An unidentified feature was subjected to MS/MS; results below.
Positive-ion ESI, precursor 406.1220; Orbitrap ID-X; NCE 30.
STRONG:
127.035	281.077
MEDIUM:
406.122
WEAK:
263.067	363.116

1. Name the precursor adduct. [M+H]+
2. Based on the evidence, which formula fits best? C19H17F2N3O5
3. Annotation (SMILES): CC1COC2Cn3cc(C(=O)NCc4ccc(F)cc4F)c(=O)c(O)c3C(=O)N12
4. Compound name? Cabotegravir
